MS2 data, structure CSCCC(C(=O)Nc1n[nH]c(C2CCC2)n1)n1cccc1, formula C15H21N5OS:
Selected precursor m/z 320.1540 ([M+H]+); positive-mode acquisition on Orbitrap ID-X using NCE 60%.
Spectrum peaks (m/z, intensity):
MZ:
165.0767; 139.0974; 111.0661; 106.0647; 94.0647; 80.0490; 79.0538; 61.0103
int:
5; 5; 7; 100; 12; 7; 6; 41
label:
C7H9N4O+; C6H11N4+; C4H7N4+; C7H8N+; C6H8N+; C5H6N+; C6H7+; C2H5S+
